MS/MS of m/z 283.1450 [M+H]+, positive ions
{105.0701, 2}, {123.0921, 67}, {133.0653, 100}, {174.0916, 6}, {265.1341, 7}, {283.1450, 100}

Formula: C17H18N2O2
Precursor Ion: C17H19N2O2+
Neutral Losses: H2O (water) to 265.1341
Name: N-methyl-N-(6-methylpyridin-2-yl)-3,4-dihydro-2H-1-benzopyran-4-carboxamide
Smiles: c1ccc(N(C)C(=O)C2CCOc3ccccc32)nc1C
Instrument: Bruker timsTOF Pro 2
Collision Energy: 20 eV
Ccs: 165.3
